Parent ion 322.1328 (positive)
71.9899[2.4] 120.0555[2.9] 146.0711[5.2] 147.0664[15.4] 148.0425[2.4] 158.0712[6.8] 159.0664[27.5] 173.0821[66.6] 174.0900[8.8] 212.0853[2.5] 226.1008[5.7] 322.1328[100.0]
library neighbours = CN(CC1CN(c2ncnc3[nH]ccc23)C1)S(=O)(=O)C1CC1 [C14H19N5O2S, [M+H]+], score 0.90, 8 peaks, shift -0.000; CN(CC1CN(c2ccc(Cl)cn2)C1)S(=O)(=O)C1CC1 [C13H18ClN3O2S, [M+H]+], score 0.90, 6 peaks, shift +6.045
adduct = [M+H]+
formula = C14H19N5O2S
instrument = Orbitrap ID-X
collision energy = merged NCE 20/30/45/60
